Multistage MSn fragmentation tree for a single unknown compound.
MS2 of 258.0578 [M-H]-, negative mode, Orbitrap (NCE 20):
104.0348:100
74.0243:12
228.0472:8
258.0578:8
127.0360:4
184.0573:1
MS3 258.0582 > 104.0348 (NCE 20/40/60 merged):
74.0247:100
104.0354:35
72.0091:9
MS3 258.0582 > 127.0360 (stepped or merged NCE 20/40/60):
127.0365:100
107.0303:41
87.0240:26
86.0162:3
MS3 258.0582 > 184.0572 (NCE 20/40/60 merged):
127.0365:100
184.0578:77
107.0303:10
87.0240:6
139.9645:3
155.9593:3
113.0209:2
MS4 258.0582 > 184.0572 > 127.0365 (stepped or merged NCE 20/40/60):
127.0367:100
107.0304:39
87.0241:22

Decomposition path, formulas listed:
C11H10F2NO4- -(C8H4F2O)-> C3H6NO3-
C11H10F2NO4- -(C4H5NO4)-> C7H5F2-
C11H10F2NO4- -(C2H2O3)-> C9H8F2NO- -(C2H3NO)-> C7H5F2-
1. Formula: C11H11F2NO4
2. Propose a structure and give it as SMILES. Fc1ccc(CC(=O)NC(CO)C(=O)O)cc1F
